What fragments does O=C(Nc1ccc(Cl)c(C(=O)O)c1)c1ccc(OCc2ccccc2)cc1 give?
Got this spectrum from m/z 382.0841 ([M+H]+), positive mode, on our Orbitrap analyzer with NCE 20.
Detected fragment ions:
High: 91.0539. Mid: 382.0833	364.0729	121.0281	211.0752. Low: 244.0522	274.0264.
